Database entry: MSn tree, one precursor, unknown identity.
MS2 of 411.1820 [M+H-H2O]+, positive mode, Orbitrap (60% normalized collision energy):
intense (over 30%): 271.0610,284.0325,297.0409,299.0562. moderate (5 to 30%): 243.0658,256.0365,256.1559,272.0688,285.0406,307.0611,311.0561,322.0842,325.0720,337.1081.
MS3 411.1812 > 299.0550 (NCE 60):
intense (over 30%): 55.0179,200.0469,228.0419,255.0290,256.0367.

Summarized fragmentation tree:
C24H27O6+ -(C8H16)-> C16H11O6+
Molecular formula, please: C24H28O7
What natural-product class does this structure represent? Shikimates and Phenylpropanoids > Xanthones
Connectivity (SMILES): COc1c(O)cc2oc3cc(O)c(CC=C(C)C)c(O)c3c(=O)c2c1CCC(C)(C)O
Name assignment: Garcinone d
